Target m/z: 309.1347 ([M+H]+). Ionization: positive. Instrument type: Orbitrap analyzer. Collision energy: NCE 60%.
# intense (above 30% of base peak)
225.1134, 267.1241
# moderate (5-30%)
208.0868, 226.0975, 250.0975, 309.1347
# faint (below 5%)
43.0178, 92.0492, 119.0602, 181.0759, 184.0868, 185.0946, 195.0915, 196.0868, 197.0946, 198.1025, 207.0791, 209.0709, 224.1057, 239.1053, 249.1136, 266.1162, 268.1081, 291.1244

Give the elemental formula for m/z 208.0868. C13H10N3+. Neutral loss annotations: C2H2O (ketene) to 267.1241. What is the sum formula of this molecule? C17H16N4O2. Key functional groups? amide, benzene ring, imidazole. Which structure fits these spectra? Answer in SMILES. CC(=O)Nc1cc(NC(C)=O)cc(-c2nc3ccccc3[nH]2)c1.
